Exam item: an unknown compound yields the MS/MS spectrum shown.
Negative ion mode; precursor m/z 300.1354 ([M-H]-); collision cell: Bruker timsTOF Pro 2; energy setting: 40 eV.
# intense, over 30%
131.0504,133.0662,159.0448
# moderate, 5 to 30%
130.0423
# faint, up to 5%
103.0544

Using [M-H]-, the arithmetic 300.1354 + 1.0073 gives 301.1427 Da for M.
formula_candidates=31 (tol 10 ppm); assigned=C16H19N3O3; error=+0.1 ppm; rdbe=9
Fragments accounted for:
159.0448 C10H7O2-, loss of C6H11N3O
133.0662 C9H9O-, loss of C7H9N3O2
131.0504 C9H7O-, loss of C7H11N3O2
130.0423 C7H4N3-, loss of C9H14O3
103.0544 C8H7-, loss of C8H11N3O3
Each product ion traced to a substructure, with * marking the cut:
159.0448 *C(=O)C1CCc2cccc(O)c21
133.0662 *C1CCc2cccc(O)c21
131.0504 *C1CCc2cccc(O)c21
Structure: COc1nn(C)cc1CNC(=O)C1CCc2cccc(O)c21 (C16H19N3O3).
